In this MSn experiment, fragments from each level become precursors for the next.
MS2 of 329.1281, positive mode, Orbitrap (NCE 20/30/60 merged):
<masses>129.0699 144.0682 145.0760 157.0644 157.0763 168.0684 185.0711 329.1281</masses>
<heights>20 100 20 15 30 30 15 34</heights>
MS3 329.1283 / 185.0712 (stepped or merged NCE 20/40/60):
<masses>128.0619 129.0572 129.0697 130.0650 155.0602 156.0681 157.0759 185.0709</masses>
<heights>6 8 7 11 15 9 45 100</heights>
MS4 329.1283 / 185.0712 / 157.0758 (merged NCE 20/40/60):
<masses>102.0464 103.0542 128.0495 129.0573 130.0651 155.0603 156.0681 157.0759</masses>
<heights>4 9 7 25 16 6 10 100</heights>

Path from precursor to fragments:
C21H17N2O2+, minus C10H8O gives C11H9N2O+, minus CO gives C10H9N2+
Adduct: [M+H]+. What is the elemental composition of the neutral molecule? C21H16N2O2. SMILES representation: O=C(COc1cccc2ccccc12)Nc1cccc2cccnc12. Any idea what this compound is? 2-naphthalen-1-yloxy-N-quinolin-8-ylacetamide.
